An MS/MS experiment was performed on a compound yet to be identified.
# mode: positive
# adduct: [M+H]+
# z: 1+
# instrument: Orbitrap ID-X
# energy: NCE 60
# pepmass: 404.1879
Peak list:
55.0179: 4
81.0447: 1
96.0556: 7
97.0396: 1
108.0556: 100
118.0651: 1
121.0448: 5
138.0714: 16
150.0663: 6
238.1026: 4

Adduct [M+H]+ -> M = 404.1879 - 1.0073 = 403.1806 Da
Accurate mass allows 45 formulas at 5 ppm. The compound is C23H22FN5O (-0.5 ppm, 15 rings plus double bonds).
Proposed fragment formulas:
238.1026 C16H13FN+, loss of C7H10N4O
150.0663 C7H8N3O+, loss of C16H15FN2
138.0714 C8H9FN+, loss of C15H14N4O
121.0448 C8H6F+, loss of C15H17N5O
108.0556 C5H6N3+, loss of C18H17FN2O
96.0556 C4H6N3+, loss of C19H17FN2O
55.0179 C3H3O+, loss of C20H20FN5
Annotation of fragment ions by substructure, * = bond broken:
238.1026 *CC(c1ccc(F)cc1)c1c[nH]c2ccccc12
150.0663 *C(=O)CCNc1ncccn1
138.0714 *NCC(*)c1ccc(F)cc1
121.0448 *CC(*)c1ccc(F)cc1
Identification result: N-(2-(4-fluorophenyl)-2-(1H-indol-3-yl)ethyl)-3-(2-pyrimidinylamino)propanamide (C23H22FN5O) with SMILES c1cc(C(CNC(=O)CCNc2ncccn2)c2c[nH]c3ccccc23)ccc1F.
